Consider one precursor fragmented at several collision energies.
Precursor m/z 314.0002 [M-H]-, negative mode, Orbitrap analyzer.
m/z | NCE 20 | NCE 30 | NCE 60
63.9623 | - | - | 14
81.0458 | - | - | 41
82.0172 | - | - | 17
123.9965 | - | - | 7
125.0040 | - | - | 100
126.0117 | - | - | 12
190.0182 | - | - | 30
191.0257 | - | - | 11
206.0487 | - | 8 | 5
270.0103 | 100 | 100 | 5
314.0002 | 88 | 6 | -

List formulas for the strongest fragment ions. 270.0103 C10H9ClN3O2S-; 126.0117 C6H5ClN-; 81.0458 C4H5N2-; 63.9623 O2S-
Which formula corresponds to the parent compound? C11H10ClN3O4S
Translate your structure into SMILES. Cn1nccc1S(=O)(=O)Nc1ccc(Cl)cc1C(=O)O
What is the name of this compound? 5-chloro-2-(1-methyl-1H-pyrazole-5-sulfonamido)benzoic acid
